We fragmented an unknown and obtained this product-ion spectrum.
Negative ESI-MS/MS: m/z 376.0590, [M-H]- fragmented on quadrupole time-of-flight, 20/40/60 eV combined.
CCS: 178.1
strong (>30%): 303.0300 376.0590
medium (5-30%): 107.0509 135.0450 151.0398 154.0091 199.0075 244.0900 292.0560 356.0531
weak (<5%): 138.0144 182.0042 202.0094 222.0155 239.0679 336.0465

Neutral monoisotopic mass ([M-H]-): 376.0590 + 1.0073 = 377.0663 Da
Elemental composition C14H14F3N3O4S (+1.5 ppm, RDBE 8), picked from 158 formulas within 10 ppm.
Working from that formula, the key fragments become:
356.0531 C14H12F2N3O4S-, loss of hydrogen fluoride (FH)
292.0560 C13H11FN3O2S-, loss of CH2F2O2
222.0155 C6H6F2N3O2S-, loss of C8H7FO2
202.0094 C6H5FN3O2S-, loss of C8H8F2O2
199.0075 C8H7O4S-, loss of C6H6F3N3
135.0450 C8H7O2-, loss of C6H6F3N3O2S
Candidate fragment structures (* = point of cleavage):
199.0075 *S(=O)(=O)c1ccc(C(=O)O)c(C)c1
135.0450 *c1ccc(C(=O)O)c(C)c1
Compound: CCn1ncc(NS(=O)(=O)c2ccc(C(=O)O)c(C)c2)c1C(F)(F)F; Formula: C14H14F3N3O4S
